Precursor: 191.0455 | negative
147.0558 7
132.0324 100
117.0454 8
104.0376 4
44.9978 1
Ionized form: [M-H]-
Formula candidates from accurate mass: C7H10F2N2S (-2.6 ppm), C9H8N2O3 (-3.7 ppm)
Elemental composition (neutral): C9H8N2O3
For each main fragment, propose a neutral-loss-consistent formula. 147.0558 C8H7N2O-; 132.0324 C7H4N2O-; 117.0454 C7H5N2-; 104.0376 C6H4N2-
MS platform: Orbitrap ID-X
Energy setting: NCE 60%
